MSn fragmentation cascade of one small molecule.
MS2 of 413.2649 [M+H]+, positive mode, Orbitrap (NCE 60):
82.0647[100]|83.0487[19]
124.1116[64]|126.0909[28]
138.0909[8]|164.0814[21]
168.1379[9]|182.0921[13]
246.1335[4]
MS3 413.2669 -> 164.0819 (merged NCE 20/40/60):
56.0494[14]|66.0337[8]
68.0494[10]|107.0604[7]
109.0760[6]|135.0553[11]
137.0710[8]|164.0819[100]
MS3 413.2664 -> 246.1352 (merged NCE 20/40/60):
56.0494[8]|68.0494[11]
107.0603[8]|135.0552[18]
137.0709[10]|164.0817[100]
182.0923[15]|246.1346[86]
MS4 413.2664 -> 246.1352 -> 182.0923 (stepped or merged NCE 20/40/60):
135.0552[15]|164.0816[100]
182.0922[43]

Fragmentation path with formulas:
C22H33N6O2+ -(C14H23N3O)-> C8H10N3O+
C22H33N6O2+ -(C10H17NO)-> C12H16N5O+
Formula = C22H32N6O2
Class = Piperidines
Smiles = CC(C)N1CCC(CC(=O)N2CCc3c(c(-c4nc(C5CC5)no4)nn3C)C2)CC1
